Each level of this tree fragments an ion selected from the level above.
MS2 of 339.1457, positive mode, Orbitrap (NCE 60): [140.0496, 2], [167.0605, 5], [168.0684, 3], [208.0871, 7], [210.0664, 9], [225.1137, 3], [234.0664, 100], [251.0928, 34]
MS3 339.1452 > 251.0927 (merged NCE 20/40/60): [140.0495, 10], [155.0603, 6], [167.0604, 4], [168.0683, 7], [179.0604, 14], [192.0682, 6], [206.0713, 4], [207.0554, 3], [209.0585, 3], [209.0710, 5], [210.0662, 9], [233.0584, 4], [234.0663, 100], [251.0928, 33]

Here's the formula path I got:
C18H19N4O3+ -(C4H8O2)-> C14H11N4O+
Adduct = [M+H]+
Formula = C18H18N4O3
Smiles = OC1(C(=O)Nc2cnc3c(c2)c(C)nn3-c2ccccc2)CCOC1
